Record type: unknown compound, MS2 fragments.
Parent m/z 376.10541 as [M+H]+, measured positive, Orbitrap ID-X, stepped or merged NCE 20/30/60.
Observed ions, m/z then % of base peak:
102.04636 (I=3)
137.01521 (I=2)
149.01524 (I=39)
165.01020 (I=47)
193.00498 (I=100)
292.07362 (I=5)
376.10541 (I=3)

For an [M+H]+ ion, the uncharged species has mass 376.10541 - 1.0073 = 375.0981 Da.
Mass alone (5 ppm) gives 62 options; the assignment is C18H18ClN3O4, error -1.2 ppm, RDBE 11.
Fragment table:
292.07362 C15H15ClNO3+, loss of C3H4N2O
193.00498 C10H6ClO2+, loss of C8H13N3O2
165.01020 C9H6ClO+, loss of C9H13N3O3
149.01524 C9H6Cl+, loss of C9H13N3O4
Annotated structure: 2-[(2R,4R)-1-(6-chloro-2H-chromene-3-carbonyl)-4-methoxypyrrolidin-2-yl]-5-methyl-1,3,4-oxadiazole (C18H18ClN3O4), Cc1nnc(C2CC(OC)CN2C(=O)C2=Cc3cc(Cl)ccc3OC2)o1
